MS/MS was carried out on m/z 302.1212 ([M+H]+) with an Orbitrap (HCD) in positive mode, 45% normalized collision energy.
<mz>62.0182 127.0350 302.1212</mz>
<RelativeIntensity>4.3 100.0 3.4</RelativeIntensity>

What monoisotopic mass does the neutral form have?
301.1139
Elemental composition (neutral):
C15H13F2N5
Q: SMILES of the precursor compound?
Fc1cccc(F)c1CNc1ncnc2c1ncn2C1CC1
